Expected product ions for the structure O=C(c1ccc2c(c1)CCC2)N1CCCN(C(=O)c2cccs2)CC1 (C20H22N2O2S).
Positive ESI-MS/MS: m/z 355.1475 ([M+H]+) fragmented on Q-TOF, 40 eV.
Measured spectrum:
+++ [> 30 %]	145.0654 [C10H9O+]
++ [5–30 %]	115.0546 [C9H7+], 117.0702 [C9H9+]
